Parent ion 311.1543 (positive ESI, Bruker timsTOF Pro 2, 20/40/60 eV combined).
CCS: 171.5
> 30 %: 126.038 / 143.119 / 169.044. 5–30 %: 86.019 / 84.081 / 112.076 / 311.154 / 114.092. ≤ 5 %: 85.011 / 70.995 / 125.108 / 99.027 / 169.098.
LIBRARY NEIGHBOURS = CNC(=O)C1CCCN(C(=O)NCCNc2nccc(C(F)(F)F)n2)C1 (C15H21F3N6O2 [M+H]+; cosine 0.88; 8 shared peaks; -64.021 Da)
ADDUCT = [M+H]+
CANDIDATE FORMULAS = C11H23FN4O3S (-1.5 ppm), C14H22N4O2S (+2.2 ppm), C9H23ClN8S (+4.9 ppm), C13H26O6S (+6.5 ppm); 29 CHNOPSFCl formulas within 10 ppm
FORMULA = C14H22N4O2S
FRAGMENTS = 169.044 C7H9N2OS+, 143.119 C7H15N2O+, 126.038 C6H8NS+, 112.076 C6H10NO+, 84.081 C5H10N+
DIAGNOSTIC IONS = 84.081 = tetrahydropyridinium (piperidine type)
SMILES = CNC(=O)C1CCCN(C(=O)NCc2nc(C)c(C)s2)C1
